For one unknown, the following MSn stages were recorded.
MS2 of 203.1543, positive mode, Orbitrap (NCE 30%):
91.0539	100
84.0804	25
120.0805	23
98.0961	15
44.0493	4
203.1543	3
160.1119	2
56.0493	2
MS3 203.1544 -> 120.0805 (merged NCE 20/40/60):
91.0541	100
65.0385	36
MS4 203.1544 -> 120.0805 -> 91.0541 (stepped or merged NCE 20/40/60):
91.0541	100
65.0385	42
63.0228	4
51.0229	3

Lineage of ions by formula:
C13H19N2+ -(C5H9N)-> C8H10N+ -(CH3N)-> C7H7+
adduct	[M+H]+
formula	C13H18N2
smiles	c1ccccc1CN1CC2(CCCN2)C1
